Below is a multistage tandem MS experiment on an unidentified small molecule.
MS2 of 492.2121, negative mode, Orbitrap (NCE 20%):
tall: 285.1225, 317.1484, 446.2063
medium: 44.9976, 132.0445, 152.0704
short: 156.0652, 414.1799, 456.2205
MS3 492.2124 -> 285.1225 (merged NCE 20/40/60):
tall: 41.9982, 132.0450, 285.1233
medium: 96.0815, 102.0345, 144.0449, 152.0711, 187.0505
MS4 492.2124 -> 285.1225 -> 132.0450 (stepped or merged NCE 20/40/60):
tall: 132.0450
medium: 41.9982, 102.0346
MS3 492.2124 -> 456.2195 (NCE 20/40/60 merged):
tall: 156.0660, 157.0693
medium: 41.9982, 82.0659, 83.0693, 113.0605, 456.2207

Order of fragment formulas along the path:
C27H30N3O6- -(C11H13NO3)-> C16H17N2O3- -(C8H11NO2)-> C8H6NO-
Q: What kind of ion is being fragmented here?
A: [M+HCOO]-
Q: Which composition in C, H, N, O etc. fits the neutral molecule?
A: C26H29N3O4
Q: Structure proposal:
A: c1cccc2c(CC(NC(=O)C(CC(C)C)N3Cc4ccccc4C3=O)C(=O)OC)c[nH]c12
Q: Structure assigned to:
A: EiM08-03966
